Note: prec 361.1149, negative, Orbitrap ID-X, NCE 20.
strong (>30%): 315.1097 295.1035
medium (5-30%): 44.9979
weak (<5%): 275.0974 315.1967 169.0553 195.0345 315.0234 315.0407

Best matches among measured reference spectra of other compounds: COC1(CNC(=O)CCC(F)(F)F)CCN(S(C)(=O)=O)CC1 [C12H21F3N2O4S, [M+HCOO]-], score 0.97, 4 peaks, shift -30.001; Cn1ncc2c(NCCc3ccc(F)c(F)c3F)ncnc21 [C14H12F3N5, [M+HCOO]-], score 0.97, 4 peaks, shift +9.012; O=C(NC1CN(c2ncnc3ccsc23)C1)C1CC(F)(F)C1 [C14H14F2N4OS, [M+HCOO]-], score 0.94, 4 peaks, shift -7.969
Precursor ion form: [M+HCOO]-
Which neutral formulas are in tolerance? C13H18F2N4OS (-0.8 ppm), C10H17ClN8O2 (+1.3 ppm), C14H20O8 (+2.8 ppm), C16H17FN4S (+2.9 ppm), C8H21FN6O2S2 (+4.9 ppm); 25 CHNOPSFCl formulas within 5 ppm
State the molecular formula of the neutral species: C13H18F2N4OS
Predicted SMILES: Cc1nnc(N2CC(NC(=O)C3CCC(F)(F)CC3)C2)s1
